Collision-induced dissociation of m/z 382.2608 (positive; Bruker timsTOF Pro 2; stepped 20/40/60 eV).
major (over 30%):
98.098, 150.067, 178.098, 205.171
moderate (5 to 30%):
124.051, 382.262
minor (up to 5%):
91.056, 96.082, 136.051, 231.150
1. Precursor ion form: [M+H]+
2. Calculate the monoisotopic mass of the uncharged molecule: 381.2529
3. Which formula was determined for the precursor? C22H32N5O+
4. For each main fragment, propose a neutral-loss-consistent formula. 231.150 C14H19N2O+; 205.171 C13H21N2+; 178.098 C9H12N3O+; 150.067 C7H8N3O+; 124.051 C5H6N3O+; 98.098 C6H12N+
5. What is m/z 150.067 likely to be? C7H8N3O+
6. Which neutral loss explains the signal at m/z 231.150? C8H13N3
7. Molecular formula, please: C22H31N5O
8. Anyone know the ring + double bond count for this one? 10
9. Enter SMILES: CN1CCC(N(Cc2ccccc2)C(=O)Nc2cc(C3CCC3)nn2C)CC1
